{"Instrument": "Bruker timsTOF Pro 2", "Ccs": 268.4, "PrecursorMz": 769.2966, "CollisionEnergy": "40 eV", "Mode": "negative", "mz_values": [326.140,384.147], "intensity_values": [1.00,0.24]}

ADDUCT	[2M-H]-
FORMULA	C21H23NO6
SMILES	CCOc1cc(C(=O)NC2CCCOc3ccccc32)ccc1OCC(=O)O
